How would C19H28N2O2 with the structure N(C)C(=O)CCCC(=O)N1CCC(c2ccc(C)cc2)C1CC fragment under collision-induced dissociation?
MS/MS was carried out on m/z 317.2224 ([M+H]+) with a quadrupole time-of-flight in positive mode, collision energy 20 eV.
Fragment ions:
100.0757,2
114.0552,4
128.0709,11
131.0858,3
173.1329,8
190.1596,17
286.1806,100
317.2226,15
CCS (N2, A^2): 182.5
